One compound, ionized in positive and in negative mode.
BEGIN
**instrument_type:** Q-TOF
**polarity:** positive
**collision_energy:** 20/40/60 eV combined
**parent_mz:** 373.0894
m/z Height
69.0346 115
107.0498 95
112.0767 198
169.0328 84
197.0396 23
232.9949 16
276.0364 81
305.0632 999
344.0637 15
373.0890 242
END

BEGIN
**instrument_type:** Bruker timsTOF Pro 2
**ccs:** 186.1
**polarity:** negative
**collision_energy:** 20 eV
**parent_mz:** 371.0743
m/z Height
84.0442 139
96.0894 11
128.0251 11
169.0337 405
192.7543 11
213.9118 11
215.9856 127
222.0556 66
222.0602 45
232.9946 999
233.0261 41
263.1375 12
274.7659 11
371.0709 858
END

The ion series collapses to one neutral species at 372.0821 from 373.0894 as [M+H]+, 372.0816 from 371.0743 as [M-H]-.
Anyone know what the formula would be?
C15H20N2O5S2
Product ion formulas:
from the [M+H]+ precursor, 305.0632 C11H17N2O4S2+, 169.0328 C8H9O2S+, 112.0767 C6H10NO+, 107.0498 C7H7O+, 69.0346 C4H5O+
Which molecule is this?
1-cyclopropanecarbonyl-3-(5-methanesulfonyl-2-methylbenzenesulfonyl)imidazolidine
Write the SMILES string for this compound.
Cc1ccc(S(C)(=O)=O)cc1S(=O)(=O)N1CCN(C(=O)C2CC2)C1
